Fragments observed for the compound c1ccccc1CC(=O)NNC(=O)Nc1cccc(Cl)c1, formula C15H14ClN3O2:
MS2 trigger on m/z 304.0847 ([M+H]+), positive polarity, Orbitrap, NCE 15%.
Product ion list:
#MZ	intensity	assignment
91.0544	2	C7H7+
128.0262	6	C6H7ClN+
151.0865	100	C8H11N2O+
177.0659	5	C9H9N2O2+
186.0428	13	C7H9ClN3O+
